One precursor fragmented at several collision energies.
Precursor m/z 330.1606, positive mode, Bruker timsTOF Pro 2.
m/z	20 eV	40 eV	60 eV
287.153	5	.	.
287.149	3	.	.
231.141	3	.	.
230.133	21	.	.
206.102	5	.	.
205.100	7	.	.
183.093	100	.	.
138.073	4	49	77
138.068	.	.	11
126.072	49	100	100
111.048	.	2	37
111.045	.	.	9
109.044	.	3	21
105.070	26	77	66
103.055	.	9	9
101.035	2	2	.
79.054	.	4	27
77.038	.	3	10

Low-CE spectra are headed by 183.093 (C9H12FN2O+); high-CE spectra are headed by 126.072 (C7H9FN+).
Question: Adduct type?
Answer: [M+H]+
Question: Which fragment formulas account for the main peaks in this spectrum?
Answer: 183.093 C9H12FN2O+; 138.073 C8H9FN+; 126.072 C7H9FN+; 111.048 C6H6FN+; 109.044 C7H6F+; 105.070 C8H9+; 79.054 C6H7+
Question: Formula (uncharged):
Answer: C18H20FN3O2
Question: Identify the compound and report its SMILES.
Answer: Cc1ccc(CNC(=O)NCC(=O)Nc2cc(F)ccc2C)cc1
